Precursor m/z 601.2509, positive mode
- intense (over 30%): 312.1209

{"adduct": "[2M+Na]+", "neutral_mass": "289.1314", "formula": "C16H19NO4", "fragments": "312.1209 C16H19NNaO4+", "rdbe": "8", "instrument": "Bruker timsTOF Pro 2", "collision_energy": "stepped 20/40/60 eV", "ccs": "247.5"}
